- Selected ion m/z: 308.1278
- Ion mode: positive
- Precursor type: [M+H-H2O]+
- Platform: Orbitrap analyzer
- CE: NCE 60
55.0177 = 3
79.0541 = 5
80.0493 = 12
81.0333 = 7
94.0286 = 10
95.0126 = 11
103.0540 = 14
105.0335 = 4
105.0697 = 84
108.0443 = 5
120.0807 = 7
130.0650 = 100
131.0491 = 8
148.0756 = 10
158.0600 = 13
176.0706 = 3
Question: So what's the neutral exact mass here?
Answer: 325.1314
Question: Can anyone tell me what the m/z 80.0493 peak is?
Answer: C5H6N+
Question: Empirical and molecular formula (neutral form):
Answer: C19H19NO4
Question: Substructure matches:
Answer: amide, alcohol, benzene ring, furan
Question: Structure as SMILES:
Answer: c1ccc(C)cc1CC(=O)NCC(O)c1ccc(-c2ccco2)o1
